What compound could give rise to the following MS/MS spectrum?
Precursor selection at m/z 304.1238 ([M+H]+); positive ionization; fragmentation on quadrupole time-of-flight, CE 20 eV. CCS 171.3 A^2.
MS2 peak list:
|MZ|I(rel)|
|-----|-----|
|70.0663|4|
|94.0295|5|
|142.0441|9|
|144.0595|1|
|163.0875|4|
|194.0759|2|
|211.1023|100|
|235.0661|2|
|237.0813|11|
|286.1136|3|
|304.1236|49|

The [M+H]+ assignment implies a neutral mass of 304.1238 - 1.0073 = 303.1165 Da.
Taking C14H17N5OS from the 36 candidates at 10 ppm (+3.8 ppm error, RDBE 9).
Can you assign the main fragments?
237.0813 C10H13N4OS+, loss of C4H5N
211.1023 C9H15N4S+, loss of C5H3NO
163.0875 C9H11N2O+, loss of C5H7N3S
142.0441 C5H8N3S+, loss of C9H10N2O
94.0295 C5H4NO+, loss of C9H14N4S
70.0663 C4H8N+, loss of C10H10N4OS
Fragment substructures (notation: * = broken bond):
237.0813 *C(=O)NC1(CNc2nc(C3CC3)ns2)CC1
211.1023 *NC1(CNc2nc(C3CC3)ns2)CC1
163.0875 *CC1(NC(=O)c2ccc[nH]2)CC1
142.0441 *Nc1nc(C2CC2)ns1
Record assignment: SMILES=O=C(NC1(CNc2nc(C3CC3)ns2)CC1)c1ccc[nH]1; formula=C14H17N5OS
